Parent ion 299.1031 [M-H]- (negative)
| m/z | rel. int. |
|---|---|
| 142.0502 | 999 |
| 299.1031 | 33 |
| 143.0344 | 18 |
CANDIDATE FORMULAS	C10H17N6O3P (+1.3 ppm), C16H16N2O4 (-2.1 ppm), C11H25ClN2OS2 (+2.3 ppm), C16H22ClFS (-3.7 ppm), C9H22ClN4O3P (-4.8 ppm); 20 CHNOPSFCl formulas within 5 ppm
FORMULA	C16H16N2O4
SMILES	O=C(O)C1CCC1C(=O)NCc1c[nH]c(=O)c2ccccc12
INSTRUMENT	Orbitrap ID-X
COLLISION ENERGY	NCE 20%
